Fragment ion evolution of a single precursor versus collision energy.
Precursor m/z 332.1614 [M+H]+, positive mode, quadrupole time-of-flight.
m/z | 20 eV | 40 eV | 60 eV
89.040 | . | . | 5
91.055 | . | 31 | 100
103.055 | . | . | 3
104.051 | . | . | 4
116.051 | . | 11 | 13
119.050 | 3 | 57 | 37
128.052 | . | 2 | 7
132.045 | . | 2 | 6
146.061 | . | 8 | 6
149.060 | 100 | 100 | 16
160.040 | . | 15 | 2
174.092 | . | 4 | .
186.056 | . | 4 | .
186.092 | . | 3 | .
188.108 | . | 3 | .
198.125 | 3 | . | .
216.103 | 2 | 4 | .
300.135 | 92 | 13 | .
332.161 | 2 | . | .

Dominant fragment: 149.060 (C9H9O2+) at low energy, 91.055 (C7H7+) at high energy.
Fragments	300.135 C16H18N3O3+; 160.040 C9H6NO2+; 149.060 C9H9O2+; 119.050 C8H7O+; 116.051 C8H6N+; 91.055 C7H7+
Formula	C17H21N3O4
Smiles	COCc1ccccc1C(=O)N1CC(C)OC(c2nnc(C)o2)C1
